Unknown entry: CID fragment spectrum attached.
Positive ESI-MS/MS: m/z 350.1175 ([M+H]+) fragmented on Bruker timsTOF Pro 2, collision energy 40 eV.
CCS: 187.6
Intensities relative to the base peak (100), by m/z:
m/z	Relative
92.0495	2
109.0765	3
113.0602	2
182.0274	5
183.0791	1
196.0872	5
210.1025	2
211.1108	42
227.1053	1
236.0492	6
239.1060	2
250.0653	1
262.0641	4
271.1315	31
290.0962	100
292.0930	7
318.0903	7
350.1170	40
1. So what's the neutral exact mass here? 349.1096
2. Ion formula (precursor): C16H20N3O4S+
3. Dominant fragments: 318.0903 C15H16N3O3S+, 290.0962 C14H16N3O2S+, 271.1315 C15H17N3O2+, 236.0492 C10H10N3O2S+, 196.0872 C12H10N3+
4. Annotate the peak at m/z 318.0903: C15H16N3O3S+
5. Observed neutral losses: CH4O (methanol) to 318.0903
6. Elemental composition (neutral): C16H19N3O4S
7. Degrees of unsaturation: 9
8. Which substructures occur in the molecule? ester; methoxy; benzene ring
9. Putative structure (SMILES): COC(=O)C1CCc2nnc(-c3ccc(S(C)(=O)=O)cc3)n2CC1
